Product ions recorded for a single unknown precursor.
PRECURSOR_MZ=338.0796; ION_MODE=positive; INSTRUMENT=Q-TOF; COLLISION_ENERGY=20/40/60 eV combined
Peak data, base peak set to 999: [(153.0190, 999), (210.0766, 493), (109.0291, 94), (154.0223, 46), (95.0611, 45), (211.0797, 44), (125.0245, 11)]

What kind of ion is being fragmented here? [M+H]+. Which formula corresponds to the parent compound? C16H16ClNO5. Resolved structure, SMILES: Cc1cc(C(=O)O)oc1C(=O)NCC(C)Oc1cccc(Cl)c1.
